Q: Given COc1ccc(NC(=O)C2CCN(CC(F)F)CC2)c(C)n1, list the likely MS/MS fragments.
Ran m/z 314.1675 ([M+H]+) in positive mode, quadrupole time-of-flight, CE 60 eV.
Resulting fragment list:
>30%: 92.031 [C3H4F2N+],93.058 [C6H7N+],94.047 [C3H6F2N+],106.066,107.073 [C7H9N+],108.082,110.061,118.065,120.062 [C5H8F2N+],124.064,137.072,138.072,146.079 [C7H10F2N+],148.094 [C7H12F2N+],158.079 [C8H10F2N+]
5-30%: 94.066 [C6H8N+]
